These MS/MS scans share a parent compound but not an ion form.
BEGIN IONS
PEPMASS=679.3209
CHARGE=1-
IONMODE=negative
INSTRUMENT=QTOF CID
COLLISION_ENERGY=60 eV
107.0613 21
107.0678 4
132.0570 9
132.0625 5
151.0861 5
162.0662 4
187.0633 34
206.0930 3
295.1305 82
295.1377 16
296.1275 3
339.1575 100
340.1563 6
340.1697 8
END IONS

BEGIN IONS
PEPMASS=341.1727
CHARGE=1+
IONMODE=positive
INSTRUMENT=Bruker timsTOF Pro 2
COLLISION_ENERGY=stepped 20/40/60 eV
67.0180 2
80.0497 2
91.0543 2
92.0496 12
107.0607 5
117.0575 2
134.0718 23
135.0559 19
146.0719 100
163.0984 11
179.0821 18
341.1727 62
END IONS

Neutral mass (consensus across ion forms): 340.1641 from 679.3209 as [2M-H]-, 340.1654 from 341.1727 as [M+H]+
Formula: C17H20N6O2
Fragments: from the [M+H]+ precursor, 179.0821 C9H11N2O2+; 146.0719 C8H8N3+; 135.0559 C7H7N2O+; 134.0718 C7H8N3+; 92.0496 C6H6N+
Smiles: Cc1ccc2nnc(CNC(=O)c3n[nH]c4c3CC(C)OC4C)n2c1
